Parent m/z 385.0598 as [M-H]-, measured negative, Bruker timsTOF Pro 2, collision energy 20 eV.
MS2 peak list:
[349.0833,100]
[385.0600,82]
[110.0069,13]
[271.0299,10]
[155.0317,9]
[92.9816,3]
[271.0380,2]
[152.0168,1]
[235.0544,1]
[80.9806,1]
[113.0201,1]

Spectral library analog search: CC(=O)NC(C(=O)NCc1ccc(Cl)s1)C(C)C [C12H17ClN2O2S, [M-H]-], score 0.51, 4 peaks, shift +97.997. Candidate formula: C17H17ClF2N2O2S. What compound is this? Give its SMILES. O=C(CN1CCOC(c2ccc(F)cc2F)C1)NCc1ccc(Cl)s1.
